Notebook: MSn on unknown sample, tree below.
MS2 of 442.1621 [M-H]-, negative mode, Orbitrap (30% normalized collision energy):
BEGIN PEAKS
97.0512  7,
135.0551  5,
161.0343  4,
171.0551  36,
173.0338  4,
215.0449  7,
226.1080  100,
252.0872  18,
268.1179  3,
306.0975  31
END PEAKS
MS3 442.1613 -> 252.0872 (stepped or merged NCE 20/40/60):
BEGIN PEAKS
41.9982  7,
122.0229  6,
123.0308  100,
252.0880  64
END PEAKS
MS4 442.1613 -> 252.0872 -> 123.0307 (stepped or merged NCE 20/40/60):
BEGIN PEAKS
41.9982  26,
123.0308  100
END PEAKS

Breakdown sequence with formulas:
C23H20N7O3- -(C10H10N2O2)-> C13H10N5O- -(C9H7N)-> C4H3N4O-
What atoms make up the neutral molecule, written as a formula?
C23H21N7O3
Superclass/class:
Organoheterocyclic compounds > Benzodiazepines
Report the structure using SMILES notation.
c1cccc2c1NC(=O)C(CC(=O)Nc1n[nH]c(CCc3c[nH]c4ccccc34)n1)NC2=O
